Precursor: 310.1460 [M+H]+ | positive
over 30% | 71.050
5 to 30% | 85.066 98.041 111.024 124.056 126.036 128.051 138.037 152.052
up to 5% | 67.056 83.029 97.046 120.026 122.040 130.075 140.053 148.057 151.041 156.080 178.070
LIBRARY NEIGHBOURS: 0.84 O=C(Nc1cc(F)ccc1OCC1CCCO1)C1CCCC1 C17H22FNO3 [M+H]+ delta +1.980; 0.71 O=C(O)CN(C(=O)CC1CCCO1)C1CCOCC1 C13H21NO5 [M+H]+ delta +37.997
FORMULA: C16H20FNO4
PRECURSOR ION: C16H21FNO4+
GROUPS: amide, benzene ring, aryl fluoride
SMILES: C1COC(C(=O)Nc2cc(F)ccc2OCC2CCCO2)C1
INSTRUMENT: Bruker timsTOF Pro 2
COLLISION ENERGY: 60 eV
